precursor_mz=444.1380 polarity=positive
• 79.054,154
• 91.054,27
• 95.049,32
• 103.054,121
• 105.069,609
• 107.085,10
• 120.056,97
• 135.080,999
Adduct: [M+H]+
Candidate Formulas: C15H26ClN3O10 (+0.1 ppm), C25H21N3O3S (+0.8 ppm), C20H21F4N3O2S (+3.8 ppm), C15H29Cl2F2NO7 (+4.1 ppm), C16H26N7O2PS2 (-4.5 ppm); 123 CHNOPSFCl formulas within 5 ppm
Formula: C25H21N3O3S
Precursor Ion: C25H22N3O3S+
Fragments: 135.080 C9H11O+; 105.069 C8H9+; 79.054 C6H7+
Groups: methoxy; benzene ring; pyridine; thiophene; pyrimidine
Smiles: COc1ccc(CCn2c(-c3cccs3)nc3c(c(=O)c4ccccc4n3C)c2=O)cc1
Instrument: Orbitrap ID-X
Collision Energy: 60% (normalized)
